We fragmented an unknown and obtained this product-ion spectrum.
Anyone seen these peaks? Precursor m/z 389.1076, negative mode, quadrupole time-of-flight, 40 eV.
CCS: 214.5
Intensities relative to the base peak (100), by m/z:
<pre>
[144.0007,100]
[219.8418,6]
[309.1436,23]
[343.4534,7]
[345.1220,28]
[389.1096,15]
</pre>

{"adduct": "[M-H]-", "neutral_mass": "390.1146", "neutral_losses": "CO2 (carbon dioxide) to 345.1220", "formula": "C20H20ClFN2O3", "groups": "carboxylic acid, amide, tertiary amine, benzene ring, piperidine, aryl fluoride, aryl chloride", "smiles": "O=C(O)c1ccc(CN2CCC(C(=O)Nc3ccc(F)c(Cl)c3)CC2)cc1", "name": "4-({4-[(3-chloro-4-fluorophenyl)carbamoyl]piperidin-1-yl}methyl)benzoic acid"}
